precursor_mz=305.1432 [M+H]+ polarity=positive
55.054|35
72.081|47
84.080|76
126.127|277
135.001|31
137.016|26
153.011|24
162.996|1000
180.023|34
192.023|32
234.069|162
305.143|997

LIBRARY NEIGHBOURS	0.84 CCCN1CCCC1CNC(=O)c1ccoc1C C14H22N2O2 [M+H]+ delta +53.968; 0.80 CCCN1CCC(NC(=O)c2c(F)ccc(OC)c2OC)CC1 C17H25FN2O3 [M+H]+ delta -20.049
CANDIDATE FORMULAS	C15H20N4OS (+0.5 ppm), C14H22ClFN2O2 (+1.8 ppm), C12H21FN4O2S (-3.3 ppm), C10H15F3N8 (-4.1 ppm), C14H24O5S (+4.9 ppm); 17 CHNOPSFCl formulas within 5 ppm
FORMULA	C15H20N4OS
PRECURSOR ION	C15H21N4OS+
FRAGMENTS	234.069 C11H12N3OS+; 162.996 C7H3N2OS+; 126.127 C8H16N+
SMILES	O=C(NCCCCN1CCCC1)c1ccc2nsnc2c1
INSTRUMENT	Orbitrap ID-X
COLLISION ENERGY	merged NCE 20/45/60
